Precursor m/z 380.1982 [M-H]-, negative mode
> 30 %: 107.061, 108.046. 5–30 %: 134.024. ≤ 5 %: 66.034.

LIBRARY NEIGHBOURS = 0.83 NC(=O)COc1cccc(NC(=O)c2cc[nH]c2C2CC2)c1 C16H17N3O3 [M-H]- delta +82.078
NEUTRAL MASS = 381.2052
CANDIDATE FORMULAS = C22H27N3O3 (+0.6 ppm), C18H31F3NO2P (+2.7 ppm), C19H34ClF2NS (-3.6 ppm), C15H24FN9O2 (+4.7 ppm), C12H25F6N7 (-5.5 ppm); 50 CHNOPSFCl formulas within 10 ppm
FORMULA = C22H27N3O3
FRAGMENTS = 134.024 C7H4NO2-, 108.046 C6H6NO-, 107.061 C6H7N2-
SMILES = C1(NC(=O)COc2cccc(NC(=O)NCCC)c2)CCCc2ccccc21
INSTRUMENT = Bruker timsTOF Pro 2
COLLISION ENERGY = 60 eV
CCS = 192.1
